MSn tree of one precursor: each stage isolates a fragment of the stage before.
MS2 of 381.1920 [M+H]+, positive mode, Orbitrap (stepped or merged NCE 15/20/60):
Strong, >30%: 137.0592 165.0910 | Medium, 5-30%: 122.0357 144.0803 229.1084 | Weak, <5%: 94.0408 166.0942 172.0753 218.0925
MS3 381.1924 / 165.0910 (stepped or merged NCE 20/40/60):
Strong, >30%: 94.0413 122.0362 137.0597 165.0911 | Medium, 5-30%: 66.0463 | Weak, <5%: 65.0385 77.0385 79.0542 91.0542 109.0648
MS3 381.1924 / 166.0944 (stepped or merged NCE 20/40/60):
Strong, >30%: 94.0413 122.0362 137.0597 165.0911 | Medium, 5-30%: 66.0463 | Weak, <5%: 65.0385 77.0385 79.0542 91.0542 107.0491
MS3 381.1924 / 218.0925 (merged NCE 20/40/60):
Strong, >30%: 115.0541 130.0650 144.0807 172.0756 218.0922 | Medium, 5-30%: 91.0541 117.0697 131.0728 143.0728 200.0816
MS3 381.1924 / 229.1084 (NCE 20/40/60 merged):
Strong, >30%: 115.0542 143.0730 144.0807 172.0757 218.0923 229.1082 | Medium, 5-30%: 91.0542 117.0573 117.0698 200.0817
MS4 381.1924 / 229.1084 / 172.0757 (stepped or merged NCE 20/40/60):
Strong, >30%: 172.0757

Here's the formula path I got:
C21H25N4O3+, minus C11H12N4O gives C10H13O2+
C21H25N4O3+, minus C9H12O2 gives C12H13N4O+, minus CH3N3 gives C11H10NO+
FORMULA: C21H24N4O3
SMILES: CCOc1cc(CNC(=O)c2cn(-c3ccc(C)c(C)c3)nn2)ccc1OC
NAME: 1-(3,4-dimethylphenyl)-N-(3-ethoxy-4-methoxybenzyl)-1H-1,2,3-triazole-4-carboxamide
